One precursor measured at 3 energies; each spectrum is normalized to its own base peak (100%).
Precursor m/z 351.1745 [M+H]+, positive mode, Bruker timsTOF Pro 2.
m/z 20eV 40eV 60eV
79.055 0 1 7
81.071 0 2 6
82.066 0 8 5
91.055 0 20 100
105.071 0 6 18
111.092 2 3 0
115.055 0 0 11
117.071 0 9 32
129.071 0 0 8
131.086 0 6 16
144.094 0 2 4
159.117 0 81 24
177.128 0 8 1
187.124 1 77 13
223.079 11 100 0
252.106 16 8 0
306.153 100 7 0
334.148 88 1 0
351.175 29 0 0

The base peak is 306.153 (C17H24NO2S+) when the collision energy is low and 91.055 (C7H7+) when it is high.
{"fragments": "334.148 C18H24NO3S+, 306.153 C17H24NO2S+, 252.106 C13H18NO2S+, 223.079 C12H15O2S+, 159.117 C12H15+, 131.086 C10H11+, 117.071 C9H9+, 115.055 C9H7+", "formula": "C18H26N2O3S", "smiles": "NC(=O)C1CCN(S(=O)(=O)c2ccc(C3CCCCC3)cc2)CC1"}
